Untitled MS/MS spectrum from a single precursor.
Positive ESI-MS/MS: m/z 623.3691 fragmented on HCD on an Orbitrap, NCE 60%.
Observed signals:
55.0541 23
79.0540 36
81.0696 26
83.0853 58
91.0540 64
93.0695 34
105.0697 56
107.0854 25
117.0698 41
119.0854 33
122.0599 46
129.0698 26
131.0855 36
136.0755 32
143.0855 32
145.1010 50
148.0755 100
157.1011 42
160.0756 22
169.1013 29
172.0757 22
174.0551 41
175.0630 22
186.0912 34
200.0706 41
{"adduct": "[M+H]+", "neutral_mass": "622.3618", "precursor_ion": "C36H51N2O7+", "fragments": "148.0755 C9H10NO+; 91.0540 C7H7+; 83.0853 C6H11+", "diagnostic_ions": "91.0540 = benzyl/tropylium", "formula": "C36H50N2O7", "rdbe": "13", "class": "Phenylpropanoids and polyketides / Macrolactams", "np_class": "Polyketides > Macrolides", "groups": "ester; amide; lactam; phenol; alcohol; methoxy; benzene ring", "name": "Trienomycin A", "smiles": "COC1C=CC=CC=CCC(OC(=O)C(C)NC(=O)C2CCCCC2)C(C)C(O)C(C)=CCCc2cc(O)cc(c2)NC(=O)C1", "main_family": "Streptomycetaceae"}
